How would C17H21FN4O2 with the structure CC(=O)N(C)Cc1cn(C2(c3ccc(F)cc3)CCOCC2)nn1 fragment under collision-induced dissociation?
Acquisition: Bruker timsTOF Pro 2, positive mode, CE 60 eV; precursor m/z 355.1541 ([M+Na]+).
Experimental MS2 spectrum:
101.038 [26] C8H5+
103.055 [41]
109.046 [100] C7H6F+
121.044 [84] C8H6F+
123.059 [27]
123.063 [19]
146.052 [21] C10H7F+
146.058 [19]
Ion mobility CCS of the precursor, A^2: 188.8
